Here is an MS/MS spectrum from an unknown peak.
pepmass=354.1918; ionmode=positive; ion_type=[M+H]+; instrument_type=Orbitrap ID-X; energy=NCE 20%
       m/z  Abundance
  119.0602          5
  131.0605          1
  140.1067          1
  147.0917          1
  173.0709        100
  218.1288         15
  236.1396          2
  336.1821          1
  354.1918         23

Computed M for [M+H]+: 354.1918 - 1.0073 = 353.1845
18 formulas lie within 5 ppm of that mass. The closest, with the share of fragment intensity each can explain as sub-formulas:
C14H24ClN9 +0.6 ppm, 97%
C19H23N5O2 -1.8 ppm, 100%
C10H25FN9O2P -2.2 ppm, 94%
C11H25ClFN9O -2.7 ppm, 94%
m/z 336.1821 unexplained by C14H24ClN9; explained by C19H23N5O2 as C19H22N5O+.
Given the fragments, C19H23N5O2 is the most plausible formula (-1.8 ppm; RDBE 11).
Diagnostic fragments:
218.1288 C12H16N3O+, loss of C7H8N2O
173.0709 C10H9N2O+, loss of C9H15N3O
119.0602 C7H7N2+, loss of C12H17N3O2
Explained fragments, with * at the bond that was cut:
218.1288 *CCC(=O)NC1CC(Cn2cccn2)CC1*
173.0709 *C(=O)CCn1ccc2cccnc21
119.0602 *n1ccc2cccnc21
Output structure c1ccc2ccn(CCC(=O)NC3CC(Cn4cccn4)CC3O)c2n1, formula C19H23N5O2.
